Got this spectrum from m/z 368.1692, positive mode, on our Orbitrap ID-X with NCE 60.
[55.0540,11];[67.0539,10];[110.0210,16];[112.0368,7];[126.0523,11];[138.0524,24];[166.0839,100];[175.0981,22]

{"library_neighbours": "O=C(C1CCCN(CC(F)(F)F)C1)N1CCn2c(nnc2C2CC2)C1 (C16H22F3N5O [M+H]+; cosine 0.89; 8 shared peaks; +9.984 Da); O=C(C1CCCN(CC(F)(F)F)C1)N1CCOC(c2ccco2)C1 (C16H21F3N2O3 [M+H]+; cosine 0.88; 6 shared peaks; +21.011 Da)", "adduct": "[M+H]+", "neutral_mass": "367.1620", "formula": "C17H20F3N5O", "fragments": "175.0981 C9H11N4+; 166.0839 C7H11F3N+; 138.0524 C5H7F3N+; 126.0523 C4H7F3N+; 110.0210 C3H3F3N+", "groups": "amide; tertiary amine; benzene ring; piperidine; trifluoromethyl", "smiles": "Cn1cnc(-c2cccc(NC(=O)C3CCCN(CC(F)(F)F)C3)c2)n1"}
